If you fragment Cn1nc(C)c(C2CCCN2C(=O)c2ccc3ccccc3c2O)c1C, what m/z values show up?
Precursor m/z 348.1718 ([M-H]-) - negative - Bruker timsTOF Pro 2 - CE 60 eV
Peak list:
peak	Product m/z	Int.	assignment
1	143.051	100	C10H7O-
2	142.042	31
3	168.045	17	C11H6NO-
4	141.034	12	C10H5O-
5	115.054	4	C9H7-
6	109.077	3	C6H9N2-
7	186.054	3	C11H8NO2-
8	286.100	2	C18H12N3O-
